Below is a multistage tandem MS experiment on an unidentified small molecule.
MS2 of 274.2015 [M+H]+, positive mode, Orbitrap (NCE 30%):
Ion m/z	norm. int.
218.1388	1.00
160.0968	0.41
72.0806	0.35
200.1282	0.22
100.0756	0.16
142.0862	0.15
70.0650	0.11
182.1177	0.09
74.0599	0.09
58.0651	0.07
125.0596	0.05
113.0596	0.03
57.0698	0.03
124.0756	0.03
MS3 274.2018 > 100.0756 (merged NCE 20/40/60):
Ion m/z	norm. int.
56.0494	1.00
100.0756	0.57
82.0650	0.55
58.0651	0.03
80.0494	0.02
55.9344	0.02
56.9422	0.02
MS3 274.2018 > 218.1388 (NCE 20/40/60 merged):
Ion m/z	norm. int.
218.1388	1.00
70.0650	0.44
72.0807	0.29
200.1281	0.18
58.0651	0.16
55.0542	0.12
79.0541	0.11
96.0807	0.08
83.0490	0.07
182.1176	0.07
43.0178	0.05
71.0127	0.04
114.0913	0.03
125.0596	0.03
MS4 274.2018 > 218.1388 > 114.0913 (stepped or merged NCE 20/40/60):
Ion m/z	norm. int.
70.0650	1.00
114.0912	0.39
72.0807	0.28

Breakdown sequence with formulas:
C14H28NO4+ -(C9H18O3)-> C5H10NO+
C14H28NO4+ -(C4H8)-> C10H20NO4+ -(C4H8O3)-> C6H12NO+
1. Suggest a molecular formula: C14H27NO4
2. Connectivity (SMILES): CC(C)(C)OC(=O)CC1CC(CCN)OC(C)(C)O1
